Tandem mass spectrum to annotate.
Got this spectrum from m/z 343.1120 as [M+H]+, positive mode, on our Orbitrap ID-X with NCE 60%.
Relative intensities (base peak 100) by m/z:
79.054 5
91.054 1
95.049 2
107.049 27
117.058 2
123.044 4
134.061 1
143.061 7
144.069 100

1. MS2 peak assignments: 144.069 C9H8N2+, 143.061 C9H7N2+, 107.049 C7H7O+, 79.054 C6H7+
2. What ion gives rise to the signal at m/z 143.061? C9H7N2+
3. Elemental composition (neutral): C18H18N2O3S
4. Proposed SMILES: CCOc1cc(C)ccc1S(=O)(=O)Nc1cccc2cccnc12
